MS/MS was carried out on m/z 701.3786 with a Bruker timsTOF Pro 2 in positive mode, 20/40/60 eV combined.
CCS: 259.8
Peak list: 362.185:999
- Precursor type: [2M+Na]+
- Monoisotopic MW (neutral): 339.1947
- Molecular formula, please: C20H25N3O2
- Which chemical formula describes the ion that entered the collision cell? C40H50N6NaO4+
- Peak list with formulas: 362.185 C20H25N3NaO2+
